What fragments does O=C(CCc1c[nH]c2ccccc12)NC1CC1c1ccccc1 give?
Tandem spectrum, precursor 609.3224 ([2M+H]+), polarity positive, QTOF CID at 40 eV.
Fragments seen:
- +++ over 30%: 134.097, 130.066, 117.070, 305.167
- ++ 5 to 30%: 172.077, 91.055, 246.128
- + up to 5%: 176.109, 162.090, 135.082
